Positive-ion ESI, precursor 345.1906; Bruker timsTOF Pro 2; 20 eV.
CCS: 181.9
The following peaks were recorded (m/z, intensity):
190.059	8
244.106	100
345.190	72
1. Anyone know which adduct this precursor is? [M+H]+
2. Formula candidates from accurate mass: C16H23F3N4O (+2.7 ppm), C16H26F2N4S (-3.8 ppm), C15H31ClF2N2S (-9.1 ppm); 44 CHNOPSFCl formulas within 10 ppm
3. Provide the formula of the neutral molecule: C16H23F3N4O
4. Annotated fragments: 244.106 C11H13F3N3+, 190.059 C7H7F3N3+
5. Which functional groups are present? secondary amine, piperidine, pyrimidine, trifluoromethyl
6. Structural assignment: c1(C(F)(F)F)cc(C)nc(N2CCC(NC3CCOCC3)CC2)n1
